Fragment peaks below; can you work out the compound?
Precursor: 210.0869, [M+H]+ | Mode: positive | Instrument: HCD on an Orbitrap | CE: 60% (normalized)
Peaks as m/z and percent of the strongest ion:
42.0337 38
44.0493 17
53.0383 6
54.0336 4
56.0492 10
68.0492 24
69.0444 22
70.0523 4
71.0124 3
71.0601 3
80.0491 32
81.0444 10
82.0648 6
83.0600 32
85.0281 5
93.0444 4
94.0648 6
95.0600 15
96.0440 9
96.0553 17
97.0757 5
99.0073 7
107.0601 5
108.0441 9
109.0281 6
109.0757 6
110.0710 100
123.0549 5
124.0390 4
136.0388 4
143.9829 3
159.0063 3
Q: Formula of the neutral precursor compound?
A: C9H11N3O3
Q: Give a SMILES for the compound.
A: n1(C)cc(N2CC(C(=O)O)CC2=O)cn1
